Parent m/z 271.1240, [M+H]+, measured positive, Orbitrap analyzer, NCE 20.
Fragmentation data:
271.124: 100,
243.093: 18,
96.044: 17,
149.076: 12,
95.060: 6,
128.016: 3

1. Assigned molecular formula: C16H15FN2O
2. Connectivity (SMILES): O=C(Nc1ccncc1)C1(c2ccc(F)cc2)CCC1
